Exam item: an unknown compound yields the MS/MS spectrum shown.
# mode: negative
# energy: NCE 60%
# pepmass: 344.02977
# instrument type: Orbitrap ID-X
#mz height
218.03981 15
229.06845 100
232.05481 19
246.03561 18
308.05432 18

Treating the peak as [M+Cl]- leaves a neutral of 344.02977 - 34.9694 = 309.0604 Da.
How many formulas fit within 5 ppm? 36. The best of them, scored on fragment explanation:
C12H17ClFNO3S +0.6 ppm, 100%
C13H15N3O2S2 -0.6 ppm, 100%
C7H14F3N3O5S -0.8 ppm, 100%
Coverage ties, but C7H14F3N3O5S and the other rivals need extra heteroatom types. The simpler C13H15N3O2S2 is right (-0.6 ppm; RDBE 8).
Interpreting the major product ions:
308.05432 C13H14N3O2S2-, loss of hydrogen chloride (ClH)
232.05481 C11H10N3OS-, loss of C2H5ClOS
229.06845 C12H11N3S-, loss of CH4ClO2S
218.03981 C10H8N3OS-, loss of C3H7ClOS
The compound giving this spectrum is N-(4-methanesulfonylphenyl)-5-methyl-2-(methylsulfanyl)pyrimidin-4-amine, C13H15N3O2S2, SMILES CSc1ncc(C)c(Nc2ccc(S(C)(=O)=O)cc2)n1.
